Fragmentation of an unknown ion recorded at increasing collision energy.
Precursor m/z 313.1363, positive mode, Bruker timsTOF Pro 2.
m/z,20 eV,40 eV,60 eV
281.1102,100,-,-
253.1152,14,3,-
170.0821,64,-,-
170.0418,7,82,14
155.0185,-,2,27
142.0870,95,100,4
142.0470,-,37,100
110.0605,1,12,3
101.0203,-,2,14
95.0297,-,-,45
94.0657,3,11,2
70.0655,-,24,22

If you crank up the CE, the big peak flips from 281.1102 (C14H15F2N2O2+) to 142.0470 (C7H6F2N+).
State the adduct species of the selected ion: [M+H]+. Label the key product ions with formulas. 281.1102 C14H15F2N2O2+; 253.1152 C13H15F2N2O+; 170.0821 C8H12NO3+; 170.0418 C8H6F2NO+; 155.0185 C7H3F2NO+; 142.0870 C7H12NO2+; 142.0470 C7H6F2N+; 110.0605 C6H8NO+. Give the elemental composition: C15H18F2N2O3. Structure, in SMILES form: COC(=O)N1CCCC(C(=O)N(C)c2cc(F)ccc2F)C1.
